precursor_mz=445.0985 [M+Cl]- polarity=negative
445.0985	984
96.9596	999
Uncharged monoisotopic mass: 410.1300. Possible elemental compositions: C25H19ClN4 (-1.8 ppm), C22H22N2O4S (-2.3 ppm), C14H21ClF2N6O4 (+2.5 ppm), C21H20FN4O2P (-4.1 ppm), C25H24ClFS (+4.8 ppm); 99 CHNOPSFCl formulas within 5 ppm. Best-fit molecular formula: C22H22N2O4S. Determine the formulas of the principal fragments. 96.9596 HO4S-. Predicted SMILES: COc1ccccc1N(C)S(=O)(=O)c1ccc(C(=O)NCc2ccccc2)cc1. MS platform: Orbitrap ID-X. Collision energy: 15% (normalized).
